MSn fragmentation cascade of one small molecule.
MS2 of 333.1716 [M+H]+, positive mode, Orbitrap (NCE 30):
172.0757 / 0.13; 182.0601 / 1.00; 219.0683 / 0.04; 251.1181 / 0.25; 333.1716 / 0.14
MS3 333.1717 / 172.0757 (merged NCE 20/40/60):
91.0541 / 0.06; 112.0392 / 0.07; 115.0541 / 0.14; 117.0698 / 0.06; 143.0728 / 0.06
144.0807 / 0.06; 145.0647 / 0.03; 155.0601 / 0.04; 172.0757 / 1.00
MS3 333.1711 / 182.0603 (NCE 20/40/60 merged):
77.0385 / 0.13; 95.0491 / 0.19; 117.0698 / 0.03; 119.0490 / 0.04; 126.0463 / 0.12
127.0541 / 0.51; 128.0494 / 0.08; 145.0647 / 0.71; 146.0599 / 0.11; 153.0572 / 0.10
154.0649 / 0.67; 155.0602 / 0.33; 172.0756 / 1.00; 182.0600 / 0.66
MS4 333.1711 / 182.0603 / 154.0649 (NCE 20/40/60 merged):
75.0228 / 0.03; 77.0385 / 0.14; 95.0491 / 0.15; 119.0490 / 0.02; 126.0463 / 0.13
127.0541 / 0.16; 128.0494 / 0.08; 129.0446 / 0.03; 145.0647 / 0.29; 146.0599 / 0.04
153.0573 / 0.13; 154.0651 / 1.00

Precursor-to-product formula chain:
C20H21N4O+, minus C8H13N3 gives C12H8NO+, minus CO gives C11H8N+
- So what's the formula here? C20H20N4O
- Best-matching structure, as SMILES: Cc1cnn(C2CCN(C(=O)c3cncc(-c4ccccc4)c3)C2)c1
